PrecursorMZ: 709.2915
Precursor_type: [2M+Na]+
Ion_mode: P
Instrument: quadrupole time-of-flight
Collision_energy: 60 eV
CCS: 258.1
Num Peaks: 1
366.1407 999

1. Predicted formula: C16H20F3N3O2
